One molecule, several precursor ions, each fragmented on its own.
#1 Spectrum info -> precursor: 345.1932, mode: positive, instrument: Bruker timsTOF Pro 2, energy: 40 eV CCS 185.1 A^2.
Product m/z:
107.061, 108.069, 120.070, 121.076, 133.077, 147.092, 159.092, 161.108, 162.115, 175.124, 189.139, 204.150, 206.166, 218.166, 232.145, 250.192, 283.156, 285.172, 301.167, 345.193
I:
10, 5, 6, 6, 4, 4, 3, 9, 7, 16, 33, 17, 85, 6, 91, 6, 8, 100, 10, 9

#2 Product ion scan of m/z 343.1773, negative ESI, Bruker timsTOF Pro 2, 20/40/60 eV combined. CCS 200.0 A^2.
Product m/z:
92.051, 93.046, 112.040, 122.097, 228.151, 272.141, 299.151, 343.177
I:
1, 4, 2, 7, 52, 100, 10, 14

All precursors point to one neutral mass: 344.1859 from 345.1932 as [M+H]+; 344.1846 from 343.1773 as [M-H]-.
FORMULA: C18H24N4O3
FRAGMENTS: from the [M-H]- precursor, 299.151 C16H19N4O2-; 122.097 C8H12N-; 93.046 C5H5N2-
SMILES: COCc1nocc1C(=O)NCCC1CCN(c2ccncc2)CC1
